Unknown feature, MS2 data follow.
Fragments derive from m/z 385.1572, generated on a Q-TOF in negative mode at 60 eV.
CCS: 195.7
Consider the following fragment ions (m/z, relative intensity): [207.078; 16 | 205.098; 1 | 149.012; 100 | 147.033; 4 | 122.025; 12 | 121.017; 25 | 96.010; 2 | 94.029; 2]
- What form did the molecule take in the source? [M-H]-
- Formula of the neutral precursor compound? C21H23FN2O4
- Which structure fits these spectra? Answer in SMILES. C(=O)(CN(CC)C(=O)CCc1ccc(F)cc1)Nc1ccc2c(c1)OCCO2
- What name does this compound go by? N-{[(2,3-dihydro-1,4-benzodioxin-6-yl)carbamoyl]methyl}-N-ethyl-3-(4-fluorophenyl)propanamide
